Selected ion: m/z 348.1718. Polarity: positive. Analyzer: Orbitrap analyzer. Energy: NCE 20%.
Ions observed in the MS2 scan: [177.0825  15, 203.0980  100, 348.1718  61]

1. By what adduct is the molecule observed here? [M+H]+
2. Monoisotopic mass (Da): 347.1645
3. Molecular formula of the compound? C18H22FN3O3
4. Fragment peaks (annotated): 203.0980 C12H12FN2+; 177.0825 C10H10FN2+
5. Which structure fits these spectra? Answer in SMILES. Cc1c(C(C)NC(=O)C2(O)CCOCC2)cnn1-c1ccc(F)cc1
